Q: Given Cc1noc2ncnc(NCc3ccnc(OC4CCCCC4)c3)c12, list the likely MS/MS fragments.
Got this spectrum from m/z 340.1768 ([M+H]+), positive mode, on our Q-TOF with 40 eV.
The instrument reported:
80.050: 100
108.045: 79
123.056: 26
186.067: 41
214.063: 41
215.073: 21
229.073: 20
258.099: 42
Collision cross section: 185.0
